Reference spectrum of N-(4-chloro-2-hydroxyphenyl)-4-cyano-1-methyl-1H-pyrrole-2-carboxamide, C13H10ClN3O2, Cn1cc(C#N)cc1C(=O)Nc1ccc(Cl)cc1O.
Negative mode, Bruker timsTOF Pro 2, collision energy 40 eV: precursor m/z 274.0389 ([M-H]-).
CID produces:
mass/charge          RA       label
     76.020       0.048      C5H2N-
     91.030       0.042     C5H3N2-
    103.031       0.124     C6H3N2-
    105.046       0.120     C6H5N2-
    132.009       0.419    C7H2NO2-
    167.986       1.000  C7H3ClNO2-
Collision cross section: 158.8
